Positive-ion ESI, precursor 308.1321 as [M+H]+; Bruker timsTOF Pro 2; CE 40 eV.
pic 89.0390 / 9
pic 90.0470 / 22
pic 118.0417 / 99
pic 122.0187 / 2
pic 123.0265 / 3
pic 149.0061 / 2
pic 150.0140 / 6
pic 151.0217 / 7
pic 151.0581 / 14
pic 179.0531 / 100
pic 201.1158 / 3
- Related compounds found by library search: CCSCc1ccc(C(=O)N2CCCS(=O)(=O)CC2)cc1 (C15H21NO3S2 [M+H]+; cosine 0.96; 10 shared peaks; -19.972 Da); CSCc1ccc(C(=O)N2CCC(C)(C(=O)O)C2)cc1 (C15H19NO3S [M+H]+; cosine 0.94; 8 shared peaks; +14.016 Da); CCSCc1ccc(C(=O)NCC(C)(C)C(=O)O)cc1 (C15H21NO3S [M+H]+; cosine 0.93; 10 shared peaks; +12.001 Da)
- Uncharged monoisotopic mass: 307.1242
- What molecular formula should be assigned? C16H21NO3S
- Peak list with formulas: 179.0531 C10H11OS+; 151.0581 C9H11S+; 151.0217 C8H7OS+; 150.0140 C8H6OS+; 118.0417 C8H6O+; 90.0470 C7H6+; 89.0390 C7H5+
- Candidate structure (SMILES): c1cc(CSCC)ccc1C(=O)N1CCC(C)(C(=O)O)C1
